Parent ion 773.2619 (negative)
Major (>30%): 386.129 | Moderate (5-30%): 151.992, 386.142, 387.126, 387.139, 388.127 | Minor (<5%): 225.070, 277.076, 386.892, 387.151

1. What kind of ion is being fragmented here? [2M-H]-
2. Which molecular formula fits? C20H22ClN3O3
3. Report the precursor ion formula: C40H43Cl2N6O6-
4. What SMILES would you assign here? O=c1cc(C(=O)Nc2ccc(Cl)c(C(=O)NC3CCCCC3)c2)ccn1C
5. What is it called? N-[4-chloro-3-(cyclohexylcarbamoyl)phenyl]-1-methyl-2-oxo-1,2-dihydropyridine-4-carboxamide
6. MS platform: Bruker timsTOF Pro 2
7. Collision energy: 60 eV
8. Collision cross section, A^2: 274.1
